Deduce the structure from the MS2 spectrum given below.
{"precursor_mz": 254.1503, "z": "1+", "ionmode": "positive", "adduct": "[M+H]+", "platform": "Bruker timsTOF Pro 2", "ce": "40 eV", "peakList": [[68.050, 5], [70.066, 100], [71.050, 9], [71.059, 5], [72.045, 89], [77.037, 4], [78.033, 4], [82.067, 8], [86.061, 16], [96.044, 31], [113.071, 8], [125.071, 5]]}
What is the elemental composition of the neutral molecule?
C12H19N3O3
Putative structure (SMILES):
CCOC1CC(NC(=O)Nc2c(C)noc2C)C1
So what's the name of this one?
1-(3,5-dimethyl-1,2-oxazol-4-yl)-3-[(1s,3s)-3-ethoxycyclobutyl]urea
